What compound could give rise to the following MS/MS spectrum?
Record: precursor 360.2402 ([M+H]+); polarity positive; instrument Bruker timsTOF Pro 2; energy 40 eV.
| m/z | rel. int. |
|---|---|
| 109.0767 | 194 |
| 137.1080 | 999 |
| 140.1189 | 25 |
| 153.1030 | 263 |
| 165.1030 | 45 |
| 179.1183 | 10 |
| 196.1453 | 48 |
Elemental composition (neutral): C19H29N5O2
Which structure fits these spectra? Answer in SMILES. CCc1nnc(C2CCCN(C(=O)Cc3c(C)nn(CC)c3C)C2C)o1
